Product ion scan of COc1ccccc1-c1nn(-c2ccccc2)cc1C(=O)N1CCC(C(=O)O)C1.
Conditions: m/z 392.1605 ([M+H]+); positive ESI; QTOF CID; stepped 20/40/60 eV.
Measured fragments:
strong (>30%): 262.074 [C16H10N2O2+] 277.098 [C17H13N2O2+]
medium (5-30%): 249.103 [C16H13N2O+] 261.067 [C16H9N2O2+] 392.161 [C22H22N3O4+]
weak (<5%): 130.066 205.075 [C14H9N2+] 206.072 [C13H8N3+] 234.076 251.119 [C16H15N2O+]
Ion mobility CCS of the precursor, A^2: 198.8
